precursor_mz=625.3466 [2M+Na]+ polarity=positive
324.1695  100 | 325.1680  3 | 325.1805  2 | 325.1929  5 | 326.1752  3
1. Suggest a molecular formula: C17H23N3O2
2. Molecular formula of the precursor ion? C34H46N6NaO4+
3. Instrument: Bruker timsTOF Pro 2
4. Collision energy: 20 eV
